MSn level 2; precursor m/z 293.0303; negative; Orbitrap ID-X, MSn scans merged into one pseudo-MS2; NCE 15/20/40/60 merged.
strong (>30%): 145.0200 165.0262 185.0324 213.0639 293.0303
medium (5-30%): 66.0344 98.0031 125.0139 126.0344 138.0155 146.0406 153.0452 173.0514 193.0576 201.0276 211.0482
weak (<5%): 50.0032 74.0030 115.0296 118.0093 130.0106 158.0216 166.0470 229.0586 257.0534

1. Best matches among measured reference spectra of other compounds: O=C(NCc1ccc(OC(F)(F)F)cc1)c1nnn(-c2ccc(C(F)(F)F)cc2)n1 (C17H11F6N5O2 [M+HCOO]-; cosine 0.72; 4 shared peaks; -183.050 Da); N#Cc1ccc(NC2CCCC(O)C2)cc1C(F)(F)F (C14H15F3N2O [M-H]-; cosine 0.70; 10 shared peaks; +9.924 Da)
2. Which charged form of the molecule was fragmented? [M-H]-
3. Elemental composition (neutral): C11H10ClF3N2O2
4. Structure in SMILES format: O=C(O)C1CCCN1c1ncc(C(F)(F)F)cc1Cl
